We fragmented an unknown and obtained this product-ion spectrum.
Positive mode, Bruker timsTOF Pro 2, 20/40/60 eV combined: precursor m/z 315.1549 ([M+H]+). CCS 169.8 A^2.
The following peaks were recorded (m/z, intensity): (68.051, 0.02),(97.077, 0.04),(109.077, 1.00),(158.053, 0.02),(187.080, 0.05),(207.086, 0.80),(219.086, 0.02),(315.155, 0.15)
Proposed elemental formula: C13H17F3N6
Translate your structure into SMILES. c1c(N(C)C)nc(NCc2nc(C)c(C)[nH]2)nc1C(F)(F)F
